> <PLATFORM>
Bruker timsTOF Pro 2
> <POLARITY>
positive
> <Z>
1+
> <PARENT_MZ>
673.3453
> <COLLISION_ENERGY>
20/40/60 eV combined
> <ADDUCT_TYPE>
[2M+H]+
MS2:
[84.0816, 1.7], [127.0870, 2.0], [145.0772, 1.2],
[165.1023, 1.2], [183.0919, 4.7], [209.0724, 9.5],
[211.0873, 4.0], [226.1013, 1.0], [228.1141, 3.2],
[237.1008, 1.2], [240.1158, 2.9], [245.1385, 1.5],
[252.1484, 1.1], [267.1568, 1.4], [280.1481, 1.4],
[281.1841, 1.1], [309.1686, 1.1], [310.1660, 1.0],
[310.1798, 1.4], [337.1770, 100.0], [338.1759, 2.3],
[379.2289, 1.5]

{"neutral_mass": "336.1699", "formula": "C18H20N6O", "smiles": "c1ccc2c(-n3nnc(C(=O)N4CCC(CN)C4)c3C)cccc2n1", "name": "1-{1-[5-methyl-1-(quinolin-5-yl)-1H-1,2,3-triazole-4-carbonyl]pyrrolidin-3-yl}methanamine"}
